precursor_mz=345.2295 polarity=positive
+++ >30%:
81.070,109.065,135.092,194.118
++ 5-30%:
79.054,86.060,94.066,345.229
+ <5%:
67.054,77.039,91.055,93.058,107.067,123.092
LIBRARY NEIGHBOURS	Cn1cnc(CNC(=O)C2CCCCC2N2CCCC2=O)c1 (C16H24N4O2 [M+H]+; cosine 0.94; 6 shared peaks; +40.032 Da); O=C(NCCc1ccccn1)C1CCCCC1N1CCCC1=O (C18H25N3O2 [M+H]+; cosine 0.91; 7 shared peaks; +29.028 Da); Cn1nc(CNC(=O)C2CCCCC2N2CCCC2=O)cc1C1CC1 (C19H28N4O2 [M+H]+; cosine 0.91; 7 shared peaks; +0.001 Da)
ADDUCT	[M+H]+
FORMULA	C19H28N4O2
PRECURSOR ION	C19H29N4O2+
RDBE	8
SMILES	C1(c2cc(CNC(=O)C3CCCCC3N3CCCC3=O)n(C)n2)CC1
INSTRUMENT	Bruker timsTOF Pro 2
COLLISION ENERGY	20/40/60 eV combined
CCS	180.4
